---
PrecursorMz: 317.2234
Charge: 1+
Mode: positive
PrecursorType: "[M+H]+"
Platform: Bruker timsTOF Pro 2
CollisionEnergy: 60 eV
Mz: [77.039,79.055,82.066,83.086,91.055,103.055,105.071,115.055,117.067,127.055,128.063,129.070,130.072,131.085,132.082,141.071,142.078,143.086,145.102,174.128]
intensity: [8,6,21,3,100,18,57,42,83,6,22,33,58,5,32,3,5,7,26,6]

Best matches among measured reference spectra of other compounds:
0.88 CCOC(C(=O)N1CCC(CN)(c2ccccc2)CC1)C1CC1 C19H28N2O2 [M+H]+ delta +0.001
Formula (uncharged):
C19H28N2O2
Major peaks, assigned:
115.055 C9H7+, 105.071 C8H9+, 91.055 C7H7+
Enter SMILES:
O=C(NC1CCCCC1)N1CCC(CO)(c2ccccc2)CC1
